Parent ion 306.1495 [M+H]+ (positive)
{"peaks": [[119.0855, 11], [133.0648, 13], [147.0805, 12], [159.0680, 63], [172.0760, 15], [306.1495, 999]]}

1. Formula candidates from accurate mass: C7H18F3N7O3 (-0.3 ppm), C11H21FN5O2P (+1.7 ppm), C20H19NO2 (+2.1 ppm), C9H22ClF2N5O2 (-2.6 ppm), C10H17F2N7O2 (+3.4 ppm); 16 CHNOPSFCl formulas within 5 ppm
2. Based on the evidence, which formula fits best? C20H19NO2
3. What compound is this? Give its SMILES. Cc1ccc2cccc(OCC(=O)c3ccc(C)c(C)c3)c2n1
4. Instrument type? Orbitrap ID-X
5. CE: NCE 20
